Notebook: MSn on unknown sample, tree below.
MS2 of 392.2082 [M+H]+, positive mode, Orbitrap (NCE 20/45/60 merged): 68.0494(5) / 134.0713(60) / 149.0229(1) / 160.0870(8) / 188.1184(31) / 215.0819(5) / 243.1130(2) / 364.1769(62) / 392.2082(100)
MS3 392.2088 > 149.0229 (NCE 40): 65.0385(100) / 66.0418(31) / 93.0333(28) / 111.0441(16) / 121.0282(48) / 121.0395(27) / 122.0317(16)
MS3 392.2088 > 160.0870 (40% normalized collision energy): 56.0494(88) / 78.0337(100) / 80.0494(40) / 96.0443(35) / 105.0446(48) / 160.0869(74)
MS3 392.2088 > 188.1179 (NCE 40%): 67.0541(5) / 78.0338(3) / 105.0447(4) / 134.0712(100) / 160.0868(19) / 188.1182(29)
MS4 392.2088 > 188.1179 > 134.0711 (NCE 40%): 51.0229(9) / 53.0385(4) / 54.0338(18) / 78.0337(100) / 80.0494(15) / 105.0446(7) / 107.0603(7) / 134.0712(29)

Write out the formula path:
C22H26N5O2+ -(C13H16N2O2)-> C9H10N3+
C22H26N5O2+ -(C11H12N2O2)-> C11H14N3+ -(C4H6)-> C7H8N3+
Chemical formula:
C22H25N5O2
Deduced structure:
c1ccccc1N1C(=O)CN(C2CCN(c3cc(C4CCC4)ncn3)CC2)C1=O
